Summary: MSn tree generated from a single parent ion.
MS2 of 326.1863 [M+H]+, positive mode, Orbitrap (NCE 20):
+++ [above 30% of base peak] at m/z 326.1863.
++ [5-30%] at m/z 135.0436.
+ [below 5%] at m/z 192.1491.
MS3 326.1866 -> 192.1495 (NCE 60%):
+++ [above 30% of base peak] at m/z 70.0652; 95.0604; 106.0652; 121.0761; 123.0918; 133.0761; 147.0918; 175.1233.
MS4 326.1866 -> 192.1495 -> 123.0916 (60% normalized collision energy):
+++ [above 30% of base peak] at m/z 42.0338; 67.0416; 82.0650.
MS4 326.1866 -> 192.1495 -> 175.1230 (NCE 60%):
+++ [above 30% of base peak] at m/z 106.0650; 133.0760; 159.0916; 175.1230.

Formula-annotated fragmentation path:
C19H24N3O2+ -(C8H6O2)-> C11H18N3+ -(C4H7N)-> C7H11N2+
C19H24N3O2+ -(C8H6O2)-> C11H18N3+ -(H3N)-> C11H15N2+
1. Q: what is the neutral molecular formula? C19H23N3O2
2. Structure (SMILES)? Cc1ccc(O)cc1C(=O)N1CCCC2c3ncn(C)c3CCC21
